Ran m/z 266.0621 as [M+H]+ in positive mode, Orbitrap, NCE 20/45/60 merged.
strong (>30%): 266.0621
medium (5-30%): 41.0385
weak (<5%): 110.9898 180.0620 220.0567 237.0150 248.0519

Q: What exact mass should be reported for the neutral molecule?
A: 265.0550
Q: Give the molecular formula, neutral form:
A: C13H9F2NO3
Q: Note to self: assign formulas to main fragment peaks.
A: 41.0385 C3H5+
Q: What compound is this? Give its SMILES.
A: O=C(O)c1cn(C2CC2)c2cc(F)c(F)cc2c1=O
